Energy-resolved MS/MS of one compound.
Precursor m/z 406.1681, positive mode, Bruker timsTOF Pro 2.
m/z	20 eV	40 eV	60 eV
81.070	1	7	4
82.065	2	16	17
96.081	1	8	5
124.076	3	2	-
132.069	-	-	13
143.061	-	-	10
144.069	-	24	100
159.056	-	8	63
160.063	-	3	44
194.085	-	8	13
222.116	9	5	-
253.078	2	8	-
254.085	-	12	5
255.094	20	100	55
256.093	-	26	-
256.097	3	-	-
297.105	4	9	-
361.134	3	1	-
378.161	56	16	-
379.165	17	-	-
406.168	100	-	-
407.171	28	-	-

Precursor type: [M+H]+
Peak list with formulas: 255.094 C15H12FN2O+, 159.056 C9H7N2O+, 82.065 C5H8N+
Determine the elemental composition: C22H20FN5O2
Putative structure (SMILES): O=C(CCCCc1c[nH]nn1)Nc1ccc(Oc2ccc(F)cc2)c2ccncc12
